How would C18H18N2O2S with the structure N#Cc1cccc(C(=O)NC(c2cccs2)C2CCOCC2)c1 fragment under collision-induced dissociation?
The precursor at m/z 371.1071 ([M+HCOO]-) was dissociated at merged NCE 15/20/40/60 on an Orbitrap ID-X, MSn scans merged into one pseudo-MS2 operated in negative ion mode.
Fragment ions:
41.9983;0.14(CNO-) 44.9977;0.03 82.9960;0.29(C4H3S-) 102.0349;0.50(C7H4N-) 110.0612;0.06(C6H8NO-) 145.0408;0.03(C8H5N2O-) 156.0329;0.02 179.0538;0.03(C10H11OS-) 211.0878;0.04(C13H11N2O-) 240.0365;0.29(C13H8N2OS-) 241.0984;0.07(C14H13N2O2-) 325.1015;1.00(C18H17N2O2S-)
